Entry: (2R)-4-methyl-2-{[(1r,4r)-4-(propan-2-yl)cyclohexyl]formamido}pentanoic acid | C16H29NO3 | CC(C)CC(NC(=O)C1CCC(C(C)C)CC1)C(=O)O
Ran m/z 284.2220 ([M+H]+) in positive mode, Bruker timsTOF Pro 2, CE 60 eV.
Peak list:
67.055:0.038 = C5H7+
69.070:1.000 = C5H9+
79.054:0.025 = C6H7+
81.069:0.026 = C6H9+
83.086:0.562 = C6H11+
86.097:0.197 = C5H12N+
Ion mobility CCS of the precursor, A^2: 175.0
